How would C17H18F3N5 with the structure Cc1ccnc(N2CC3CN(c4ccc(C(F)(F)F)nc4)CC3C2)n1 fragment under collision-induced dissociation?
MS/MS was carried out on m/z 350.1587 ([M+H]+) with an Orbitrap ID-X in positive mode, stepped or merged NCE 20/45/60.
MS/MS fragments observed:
- s, above 30% of base peak: 350.1582 / 160.0869
- m, 5-30%: 330.1525 / 136.0869 / 122.0712 / 189.0635 / 95.0603 / 174.1027 / 290.1404
- w, below 5%: 171.0730 / 175.0480 / 172.0870 / 181.0761 / 186.1027 / 110.0713
